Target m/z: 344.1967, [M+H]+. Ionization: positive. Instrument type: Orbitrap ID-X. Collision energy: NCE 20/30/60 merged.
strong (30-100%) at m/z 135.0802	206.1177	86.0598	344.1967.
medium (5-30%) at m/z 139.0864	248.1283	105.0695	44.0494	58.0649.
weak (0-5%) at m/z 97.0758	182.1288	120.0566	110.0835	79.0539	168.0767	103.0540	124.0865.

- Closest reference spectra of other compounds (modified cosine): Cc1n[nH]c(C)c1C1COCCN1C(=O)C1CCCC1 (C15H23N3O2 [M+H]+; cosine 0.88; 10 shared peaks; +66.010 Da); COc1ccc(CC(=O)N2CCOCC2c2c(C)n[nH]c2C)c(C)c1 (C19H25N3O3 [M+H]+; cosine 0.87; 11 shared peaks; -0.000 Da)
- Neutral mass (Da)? 343.1896
- Possible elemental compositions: C19H25N3O3 (-0.5 ppm), C11H27ClFN7O2 (-1.3 ppm), C12H31ClN5O2P (-2.8 ppm), C16H26FN3O4 (-3.8 ppm); 18 CHNOPSFCl formulas within 5 ppm
- What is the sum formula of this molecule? C19H25N3O3
- Note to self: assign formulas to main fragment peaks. 206.1177 C12H16NO2+; 135.0802 C9H11O+; 86.0598 C4H8NO+
- Lost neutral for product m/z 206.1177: C7H10N2O
- Suggested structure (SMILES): COc1cc(CC(=O)N2CCOCC2c2c(C)n[nH]c2C)ccc1C
